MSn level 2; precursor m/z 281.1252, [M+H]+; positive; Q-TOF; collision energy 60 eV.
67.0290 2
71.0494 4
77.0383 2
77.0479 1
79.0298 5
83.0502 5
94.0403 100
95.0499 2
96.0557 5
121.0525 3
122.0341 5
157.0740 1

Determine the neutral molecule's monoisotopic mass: 280.1172
Assigned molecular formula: C12H16N4O4
Which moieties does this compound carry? carboxylic acid, amide
Output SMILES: Nc1nccnc1C(=O)NC1(CC(=O)O)CCOCC1
